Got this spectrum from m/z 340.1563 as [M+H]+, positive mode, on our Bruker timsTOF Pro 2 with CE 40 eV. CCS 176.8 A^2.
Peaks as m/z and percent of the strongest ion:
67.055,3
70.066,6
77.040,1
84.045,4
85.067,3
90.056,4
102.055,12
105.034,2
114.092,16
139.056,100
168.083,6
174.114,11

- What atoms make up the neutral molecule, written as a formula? C17H22FNO5
- Substructures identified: carboxylic acid, amide, methoxy, benzene ring, aryl fluoride
- What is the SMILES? COc1ccc(CC(=O)N(CCC(=O)O)C2CCOCC2)cc1F
